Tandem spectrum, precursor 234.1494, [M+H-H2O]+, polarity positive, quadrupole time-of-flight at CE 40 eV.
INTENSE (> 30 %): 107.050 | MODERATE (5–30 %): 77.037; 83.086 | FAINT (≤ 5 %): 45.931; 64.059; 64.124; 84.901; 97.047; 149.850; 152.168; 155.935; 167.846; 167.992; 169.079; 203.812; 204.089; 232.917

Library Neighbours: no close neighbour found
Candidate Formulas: C14H21NO3 (+2.2 ppm), C11H22FNO4 (-2.4 ppm), C12H23F2NS (+3.0 ppm); 8 CHNOPSFCl formulas within 10 ppm
Formula: C14H21NO3
Precursor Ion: C14H20NO2+
Diagnostic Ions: 77.037 = phenyl
Smiles: CC(C)C(O)CCNC(=O)Cc1cccc(O)c1
Name: N-(3-hydroxy-4-methylpentyl)-2-(3-hydroxyphenyl)acetamide
